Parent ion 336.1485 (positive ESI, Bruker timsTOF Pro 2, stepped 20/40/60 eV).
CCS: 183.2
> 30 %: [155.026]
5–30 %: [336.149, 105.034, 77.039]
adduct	[M+H]+
formula	C17H22ClN3O2
groups	methoxy, tertiary amine, benzene ring, piperidine, aryl chloride
name	(2S,3S)-1-[(3-chloro-4-methoxyphenyl)methyl]-2-methyl-3-(5-methyl-1,3,4-oxadiazol-2-yl)piperidine
smiles	COc1ccc(CN2CCCC(c3nnc(C)o3)C2C)cc1Cl
